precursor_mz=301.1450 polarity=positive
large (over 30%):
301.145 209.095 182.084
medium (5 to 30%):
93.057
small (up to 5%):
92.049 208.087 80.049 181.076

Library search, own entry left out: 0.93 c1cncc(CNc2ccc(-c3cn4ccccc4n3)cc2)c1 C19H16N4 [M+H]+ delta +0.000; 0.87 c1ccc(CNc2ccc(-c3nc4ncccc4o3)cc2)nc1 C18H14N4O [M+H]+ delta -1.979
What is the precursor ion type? [M+H]+
Neutral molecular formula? C19H16N4
Assigned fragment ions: 209.095 C13H11N3+, 182.084 C12H10N2+, 93.057 C6H7N+, 92.049 C6H6N+
Groups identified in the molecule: aniline nitrogen, benzene ring, pyridine, imidazole
2D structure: c1ccc(CNc2cccc(-c3nc4ccccc4[nH]3)c2)cn1
Instrument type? Orbitrap ID-X
Which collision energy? NCE 20/45/60 merged
